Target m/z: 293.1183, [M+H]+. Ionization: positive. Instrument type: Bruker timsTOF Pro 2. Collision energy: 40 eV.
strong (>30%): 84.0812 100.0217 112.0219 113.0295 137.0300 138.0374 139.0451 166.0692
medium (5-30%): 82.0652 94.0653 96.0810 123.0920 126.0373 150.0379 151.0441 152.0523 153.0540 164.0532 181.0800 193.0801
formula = C12H16N6OS
smiles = Cc1csc(C2CCCCN2C(=O)Cn2cnnn2)n1
